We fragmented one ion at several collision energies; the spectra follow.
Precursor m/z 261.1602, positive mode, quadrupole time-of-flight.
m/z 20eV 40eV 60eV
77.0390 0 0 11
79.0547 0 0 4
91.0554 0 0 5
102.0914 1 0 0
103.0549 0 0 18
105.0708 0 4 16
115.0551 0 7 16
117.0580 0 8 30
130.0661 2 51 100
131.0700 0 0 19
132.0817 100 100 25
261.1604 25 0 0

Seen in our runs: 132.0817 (C9H10N+) tops the low-energy scan, 130.0661 (C9H8N+) tops the high-energy scan.
- Which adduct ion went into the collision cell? [M+H]+
- Product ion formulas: 132.0817 C9H10N+, 130.0661 C9H8N+, 117.0580 C8H7N+, 115.0551 C9H7+, 105.0708 C8H9+, 103.0549 C8H7+, 77.0390 C6H5+
- From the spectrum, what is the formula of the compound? C15H20N2O2
- Connectivity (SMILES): O=C(NC1CCOCC1)C1Cc2ccccc2CN1
